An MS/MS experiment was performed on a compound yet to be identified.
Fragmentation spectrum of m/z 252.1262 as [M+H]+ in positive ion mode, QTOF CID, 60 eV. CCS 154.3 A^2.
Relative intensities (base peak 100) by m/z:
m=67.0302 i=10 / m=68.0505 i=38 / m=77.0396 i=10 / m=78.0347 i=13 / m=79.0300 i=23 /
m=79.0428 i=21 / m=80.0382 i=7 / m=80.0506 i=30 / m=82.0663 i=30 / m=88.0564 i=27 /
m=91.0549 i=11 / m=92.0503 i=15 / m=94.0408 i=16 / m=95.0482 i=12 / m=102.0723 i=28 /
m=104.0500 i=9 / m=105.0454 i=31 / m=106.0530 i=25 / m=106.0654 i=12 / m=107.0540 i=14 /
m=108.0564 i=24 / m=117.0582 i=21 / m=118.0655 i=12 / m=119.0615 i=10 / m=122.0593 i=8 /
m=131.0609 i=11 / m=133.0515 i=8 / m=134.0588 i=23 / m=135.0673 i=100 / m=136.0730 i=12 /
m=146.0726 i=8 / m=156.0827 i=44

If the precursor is [M+H]+, then M = 252.1262 - 1.0073 = 251.1189 Da.
Against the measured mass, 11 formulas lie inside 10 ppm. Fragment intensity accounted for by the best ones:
C13H18ClN3 0.0 ppm, 60%
C11H14FN5O +2.7 ppm, 96%
C11H17N5S -6.1 ppm, 88%
C14H13N5 +7.3 ppm, 88%
Assigning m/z 102.0723 as C5H9FN+ works for C11H14FN5O; the same peak has no subformula in C14H13N5.
Since C11H14FN5O explains more fragment intensity than any rival, it was chosen (+2.7 ppm, RDBE 7).
Product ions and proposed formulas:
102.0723 C5H9FN+, loss of C6H6N4O
91.0549 C4H8FO+, loss of C7H7N5
88.0564 C4H7FN+, loss of C7H8N4O
82.0663 C5H8N+, loss of C6H7FN4O
68.0505 C4H6N+, loss of C7H9FN4O
For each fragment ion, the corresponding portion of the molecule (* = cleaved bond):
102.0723 *CC1CC(F)CN1*
91.0549 *C(F)CC(*)CO
88.0564 *C1CC(F)CN1*
Structure: Cc1nnc2ccc(N3CC(F)CC3CO)nn12 (C11H14FN5O).
